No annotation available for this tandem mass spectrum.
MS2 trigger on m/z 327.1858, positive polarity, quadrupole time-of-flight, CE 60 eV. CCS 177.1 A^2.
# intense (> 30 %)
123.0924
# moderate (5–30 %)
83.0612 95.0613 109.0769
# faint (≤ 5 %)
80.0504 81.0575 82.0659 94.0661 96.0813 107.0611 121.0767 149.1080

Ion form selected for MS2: [M+H]+
What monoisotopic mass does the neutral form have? 326.1776
Calculated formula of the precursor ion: C15H27N4O2S+
Product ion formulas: 123.0924 C7H11N2+; 109.0769 C6H9N2+; 95.0613 C5H7N2+; 83.0612 C4H7N2+; 82.0659 C5H8N+
The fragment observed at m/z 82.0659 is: C5H8N+
Which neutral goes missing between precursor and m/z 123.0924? C8H16N2O2S
Anyone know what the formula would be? C15H26N4O2S
How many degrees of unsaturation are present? 5
Which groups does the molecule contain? sulfonamide; piperidine; pyrrolidine; pyrazole
Which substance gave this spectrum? N,N-diethyl-3-(1-methyl-1H-pyrazol-5-yl)-8-azabicyclo[3.2.1]octane-8-sulfonamide
What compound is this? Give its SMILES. CCN(CC)S(=O)(=O)N1C2CCC1CC(c1ccnn1C)C2
